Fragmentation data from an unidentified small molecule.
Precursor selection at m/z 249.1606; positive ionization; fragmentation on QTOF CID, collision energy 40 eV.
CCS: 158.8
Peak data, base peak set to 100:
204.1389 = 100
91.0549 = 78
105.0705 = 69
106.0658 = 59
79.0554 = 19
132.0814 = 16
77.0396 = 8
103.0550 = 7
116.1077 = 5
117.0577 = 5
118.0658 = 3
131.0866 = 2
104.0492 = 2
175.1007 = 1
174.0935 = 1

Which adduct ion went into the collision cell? [M+H]+. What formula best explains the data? C14H20N2O2. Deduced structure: CCC1CN(C(=O)C(N)c2ccccc2)CCO1.
